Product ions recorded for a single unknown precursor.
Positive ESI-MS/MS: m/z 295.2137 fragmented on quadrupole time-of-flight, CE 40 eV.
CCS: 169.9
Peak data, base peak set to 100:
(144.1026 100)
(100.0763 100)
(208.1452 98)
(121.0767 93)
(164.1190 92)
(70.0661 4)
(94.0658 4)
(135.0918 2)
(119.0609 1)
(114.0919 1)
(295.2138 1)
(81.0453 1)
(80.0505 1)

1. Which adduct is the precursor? [M+H]+
2. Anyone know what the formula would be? C15H26N4O2
3. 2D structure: OC(CN1CCOCC1)CN1CCC(c2ccn[nH]2)CC1
